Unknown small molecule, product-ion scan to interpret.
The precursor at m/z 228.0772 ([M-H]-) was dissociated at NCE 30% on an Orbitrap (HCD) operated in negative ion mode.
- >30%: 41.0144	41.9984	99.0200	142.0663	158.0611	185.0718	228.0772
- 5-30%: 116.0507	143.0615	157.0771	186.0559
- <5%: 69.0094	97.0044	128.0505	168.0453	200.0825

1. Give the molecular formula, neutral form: C12H11N3O2
2. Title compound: (5R)-2-imino-5-(1H-indol-3-ylmethyl)-5H-1,3-oxazol-4-ol
3. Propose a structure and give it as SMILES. NC1=NC(=O)C(Cc2c[nH]c3ccccc23)O1
4. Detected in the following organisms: Streptomyces griseus
